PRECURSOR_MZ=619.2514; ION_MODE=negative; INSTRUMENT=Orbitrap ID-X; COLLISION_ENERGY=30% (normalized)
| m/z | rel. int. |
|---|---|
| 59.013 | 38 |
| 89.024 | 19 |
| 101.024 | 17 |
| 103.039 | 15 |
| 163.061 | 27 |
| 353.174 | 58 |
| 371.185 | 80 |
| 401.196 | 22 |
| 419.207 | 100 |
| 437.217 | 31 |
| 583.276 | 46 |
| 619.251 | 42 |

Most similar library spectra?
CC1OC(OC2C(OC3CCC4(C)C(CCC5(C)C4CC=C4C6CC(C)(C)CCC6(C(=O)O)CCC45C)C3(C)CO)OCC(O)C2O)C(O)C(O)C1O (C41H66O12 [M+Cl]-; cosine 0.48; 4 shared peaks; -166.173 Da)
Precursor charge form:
[M+Cl]-
Molecular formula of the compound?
C29H44O12
Losses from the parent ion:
ClH (hydrogen chloride) to 583.276
Do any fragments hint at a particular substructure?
59.013 = acetate or sugar cross-ring ion
Degrees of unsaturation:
8
From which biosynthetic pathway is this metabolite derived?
Terpenoids / Steroids / Cardenolides
Q: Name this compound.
ouabain
Canonical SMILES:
CC1OC(OC2CC(O)C3(CO)C4C(O)CC5(C)C(C6=CC(=O)OC6)CCC5(O)C4CCC3(O)C2)C(O)C(O)C1O
